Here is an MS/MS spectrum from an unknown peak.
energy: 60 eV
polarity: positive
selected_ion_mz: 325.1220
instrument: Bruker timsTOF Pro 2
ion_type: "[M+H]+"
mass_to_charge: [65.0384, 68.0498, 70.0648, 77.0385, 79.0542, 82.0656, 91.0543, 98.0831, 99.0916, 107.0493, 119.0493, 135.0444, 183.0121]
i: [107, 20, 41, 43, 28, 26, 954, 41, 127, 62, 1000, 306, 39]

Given [M+H]+, one obtains M = 325.1220 - 1.0073 = 324.1147 Da.
Mass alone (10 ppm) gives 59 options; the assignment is C15H20N2O4S, error +1.1 ppm, RDBE 7.
Fragments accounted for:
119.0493 C8H7O+, loss of C7H14N2O3S
107.0493 C7H7O+, loss of C8H14N2O3S
99.0916 C5H11N2+, loss of C10H10O4S
98.0831 C5H10N2+, loss of C10H11O4S
91.0543 C7H7+, loss of C8H14N2O4S; benzyl/tropylium
77.0385 C6H5+, loss of C9H16N2O4S; phenyl
65.0384 C5H5+, loss of C10H16N2O4S
ID: CC(=O)N1CCCN(S(=O)(=O)c2ccc3c(c2)CCO3)CC1  FORMULA: C15H20N2O4S
